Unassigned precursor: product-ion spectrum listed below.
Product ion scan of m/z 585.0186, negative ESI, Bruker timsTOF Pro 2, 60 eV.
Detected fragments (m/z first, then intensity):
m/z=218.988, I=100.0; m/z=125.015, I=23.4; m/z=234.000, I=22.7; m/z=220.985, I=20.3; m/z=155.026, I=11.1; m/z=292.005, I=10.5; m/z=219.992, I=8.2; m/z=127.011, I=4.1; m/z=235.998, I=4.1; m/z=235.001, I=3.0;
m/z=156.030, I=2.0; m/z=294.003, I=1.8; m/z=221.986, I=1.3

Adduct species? [2M-H]-. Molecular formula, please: C10H12ClNO5S. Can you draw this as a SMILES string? COc1cc(C)c(S(=O)(=O)NCC(=O)O)cc1Cl.
